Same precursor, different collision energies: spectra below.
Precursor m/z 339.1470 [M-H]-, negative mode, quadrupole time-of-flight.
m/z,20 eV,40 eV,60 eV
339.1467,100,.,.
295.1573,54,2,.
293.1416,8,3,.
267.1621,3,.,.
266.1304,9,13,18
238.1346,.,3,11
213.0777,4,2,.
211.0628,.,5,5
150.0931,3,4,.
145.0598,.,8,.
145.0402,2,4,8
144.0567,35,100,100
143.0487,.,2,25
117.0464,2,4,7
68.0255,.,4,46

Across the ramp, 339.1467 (C18H19N4O3-) is the base peak at the low end and 144.0567 (C8H6N3-) at the high end.
Peak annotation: 295.1573 C17H19N4O-; 266.1304 C16H16N3O-; 144.0567 C8H6N3-; 68.0255 C2H2N3-. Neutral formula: C18H20N4O3. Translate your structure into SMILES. O=C(O)C1CC2CCCCC2N1C(=O)c1ccc(-n2cncn2)cc1.
